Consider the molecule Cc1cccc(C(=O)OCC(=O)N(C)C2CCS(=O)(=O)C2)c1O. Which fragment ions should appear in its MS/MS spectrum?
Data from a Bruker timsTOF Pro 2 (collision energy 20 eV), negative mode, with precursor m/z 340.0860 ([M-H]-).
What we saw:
mz[75.0082] = 3
mz[135.0448] = 10 = C8H7O2-
mz[147.0448] = 9 = C9H7O2-
mz[151.0398] = 33 = C8H7O3-
mz[163.0398] = 20 = C9H7O3-
mz[164.0713] = 24 = C9H10NO2-
mz[165.0553] = 6 = C9H9O3-
mz[191.0346] = 7 = C10H7O4-
mz[204.0330] = 5 = C7H10NO4S-
mz[222.0771] = 100 = C11H12NO4-
mz[340.0854] = 35 = C15H18NO6S-
Collision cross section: 172.8
